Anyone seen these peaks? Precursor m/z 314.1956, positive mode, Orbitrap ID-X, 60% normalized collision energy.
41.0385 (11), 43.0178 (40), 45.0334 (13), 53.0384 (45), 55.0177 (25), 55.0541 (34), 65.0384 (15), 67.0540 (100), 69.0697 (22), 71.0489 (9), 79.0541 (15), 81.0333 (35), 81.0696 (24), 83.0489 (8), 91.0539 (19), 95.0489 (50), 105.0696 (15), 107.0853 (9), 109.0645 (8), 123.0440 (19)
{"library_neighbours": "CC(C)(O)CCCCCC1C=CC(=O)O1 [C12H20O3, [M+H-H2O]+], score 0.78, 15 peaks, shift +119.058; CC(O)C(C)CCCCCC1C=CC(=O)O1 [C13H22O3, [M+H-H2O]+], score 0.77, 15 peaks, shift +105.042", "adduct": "[M+NH4]+", "formula": "C16H24O5", "fragments": "95.0489 C6H7O+, 81.0696 C6H9+, 81.0333 C5H5O+, 67.0540 C5H7+, 55.0541 C4H7+, 55.0177 C3H3O+, 53.0384 C4H5+, 43.0178 C2H3O+", "np_class": "Terpenoids / Meroterpenoids / Miscellaneous meroterpenoids", "smiles": "COC1C(=O)CCC2(CO2)C1(O)C1(C)OC1CC=C(C)C", "name": "Ovalicin", "reported_from": "Pseudallescheria boydii"}
